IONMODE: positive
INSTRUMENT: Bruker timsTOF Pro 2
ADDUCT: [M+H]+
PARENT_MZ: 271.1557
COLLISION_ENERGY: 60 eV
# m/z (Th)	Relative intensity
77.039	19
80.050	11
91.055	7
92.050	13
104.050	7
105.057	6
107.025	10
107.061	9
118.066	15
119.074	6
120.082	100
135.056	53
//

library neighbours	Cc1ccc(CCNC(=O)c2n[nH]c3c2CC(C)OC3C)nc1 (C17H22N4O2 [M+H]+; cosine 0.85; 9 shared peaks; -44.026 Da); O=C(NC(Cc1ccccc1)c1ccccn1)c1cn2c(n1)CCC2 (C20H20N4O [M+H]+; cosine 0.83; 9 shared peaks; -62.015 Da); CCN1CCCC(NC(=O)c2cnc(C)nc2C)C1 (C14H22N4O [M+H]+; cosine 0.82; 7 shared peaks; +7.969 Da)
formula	C15H18N4O
fragments	135.056 C7H7N2O+, 120.082 C8H10N+, 77.039 C6H5+
smiles	Cc1cnccc1CCNC(=O)c1cn2c(n1)CCC2
